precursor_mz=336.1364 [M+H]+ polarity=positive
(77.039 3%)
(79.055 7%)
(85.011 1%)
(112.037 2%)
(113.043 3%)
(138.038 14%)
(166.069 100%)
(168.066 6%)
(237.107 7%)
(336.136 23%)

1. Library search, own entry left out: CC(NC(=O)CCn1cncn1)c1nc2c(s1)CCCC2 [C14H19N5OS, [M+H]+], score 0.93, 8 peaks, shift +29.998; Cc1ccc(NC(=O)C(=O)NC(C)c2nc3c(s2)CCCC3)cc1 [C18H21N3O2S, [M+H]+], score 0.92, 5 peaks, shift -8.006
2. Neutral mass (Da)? 335.1279
3. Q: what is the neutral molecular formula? C14H20F3N3OS
4. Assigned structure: CC(NC(=O)CCNCC(F)(F)F)c1nc2c(s1)CCCC2
5. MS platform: Bruker timsTOF Pro 2
6. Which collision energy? stepped 20/40/60 eV
7. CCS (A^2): 171.0
